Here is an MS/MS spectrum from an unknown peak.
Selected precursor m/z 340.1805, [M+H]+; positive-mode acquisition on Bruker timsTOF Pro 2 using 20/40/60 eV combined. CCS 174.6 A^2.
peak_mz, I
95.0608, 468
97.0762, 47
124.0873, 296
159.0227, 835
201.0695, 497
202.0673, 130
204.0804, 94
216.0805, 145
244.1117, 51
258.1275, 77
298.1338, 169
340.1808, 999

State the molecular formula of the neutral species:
C15H25N5O2S
Propose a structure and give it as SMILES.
Cc1nn(C(C)C)c(C)c1S(=O)(=O)N(CC)Cc1cnn(C)c1
